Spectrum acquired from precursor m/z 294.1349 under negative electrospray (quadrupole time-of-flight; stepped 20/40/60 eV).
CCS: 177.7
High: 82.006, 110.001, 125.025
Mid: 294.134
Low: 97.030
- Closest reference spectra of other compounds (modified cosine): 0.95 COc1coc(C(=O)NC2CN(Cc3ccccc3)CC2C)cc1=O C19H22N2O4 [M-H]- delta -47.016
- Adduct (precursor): [M-H]-
- Monoisotopic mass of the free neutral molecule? 295.1420
- Give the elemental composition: C15H21NO5
- formula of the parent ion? C15H20NO5-
- Can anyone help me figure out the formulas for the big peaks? 125.025 C6H5O3-; 110.001 C5H2O3-; 82.006 C4H2O2-
- Predicted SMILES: COc1coc(C(=O)NCC2CC(C)OC(C)C2)cc1=O
